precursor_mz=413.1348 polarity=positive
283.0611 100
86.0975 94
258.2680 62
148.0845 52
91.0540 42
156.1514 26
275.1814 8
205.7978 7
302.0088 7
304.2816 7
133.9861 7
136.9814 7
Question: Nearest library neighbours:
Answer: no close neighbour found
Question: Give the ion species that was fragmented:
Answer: [M+H]+
Question: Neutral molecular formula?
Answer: C22H21FN2O3S
Question: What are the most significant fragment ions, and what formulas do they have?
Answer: 91.0540 C7H7+
Question: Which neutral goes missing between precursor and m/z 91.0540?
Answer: C15H15FN2O3S
Question: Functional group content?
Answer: amide, lactam, methoxy, benzene ring, piperazine, thiophene, aryl fluoride
Question: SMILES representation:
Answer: COCc1c(C(=O)N2CCNC(=O)C2c2ccccc2C)sc2cccc(F)c12
Question: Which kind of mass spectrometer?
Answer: Bruker timsTOF Pro 2
Question: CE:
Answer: stepped 20/40/60 eV
Question: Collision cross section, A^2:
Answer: 279.1
